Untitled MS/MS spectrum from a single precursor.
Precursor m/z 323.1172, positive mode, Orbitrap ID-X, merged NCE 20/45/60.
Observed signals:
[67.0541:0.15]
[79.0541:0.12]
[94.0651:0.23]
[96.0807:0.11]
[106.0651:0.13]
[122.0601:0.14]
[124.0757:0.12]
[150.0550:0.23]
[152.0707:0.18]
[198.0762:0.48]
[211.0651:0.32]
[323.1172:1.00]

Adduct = [M+H]+
Neutral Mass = 322.1100
Precursor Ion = C14H19N4O3S+
Formula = C14H18N4O3S
Rdbe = 8
Smiles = n1nc(CCC)sc1NC(=O)c1coc(C2CCOCC2)n1
Name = 2-(oxan-4-yl)-N-(5-propyl-1,3,4-thiadiazol-2-yl)-1,3-oxazole-4-carboxamide
